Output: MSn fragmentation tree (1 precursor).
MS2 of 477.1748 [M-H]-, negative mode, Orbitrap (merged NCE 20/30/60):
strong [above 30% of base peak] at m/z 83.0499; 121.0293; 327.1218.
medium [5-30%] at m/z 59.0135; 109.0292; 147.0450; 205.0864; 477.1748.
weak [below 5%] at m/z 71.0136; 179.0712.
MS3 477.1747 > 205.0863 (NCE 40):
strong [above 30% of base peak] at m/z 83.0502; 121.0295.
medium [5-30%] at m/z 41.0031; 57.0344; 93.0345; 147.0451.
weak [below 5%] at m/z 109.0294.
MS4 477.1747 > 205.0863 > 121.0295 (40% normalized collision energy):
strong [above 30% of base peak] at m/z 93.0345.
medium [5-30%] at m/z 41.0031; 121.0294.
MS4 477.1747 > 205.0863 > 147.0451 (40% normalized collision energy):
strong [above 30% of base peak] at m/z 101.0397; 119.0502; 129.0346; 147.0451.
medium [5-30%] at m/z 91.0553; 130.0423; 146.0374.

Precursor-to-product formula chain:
C24H29O10- -(C12H16O7)-> C12H13O3- -(C5H8O)-> C7H5O2-
C24H29O10- -(C12H16O7)-> C12H13O3- -(C3H6O)-> C9H7O2-
Anyone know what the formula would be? C24H30O10
Class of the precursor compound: Diarylheptanoids / Linear diarylheptanoids
Which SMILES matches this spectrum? O=C(CCc1ccc(O)c(O)c1)CC(CCc1ccc(O)c(O)c1)OC1OCC(O)C(O)C1O
What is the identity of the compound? Oregonin
Family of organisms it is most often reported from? Betulaceae
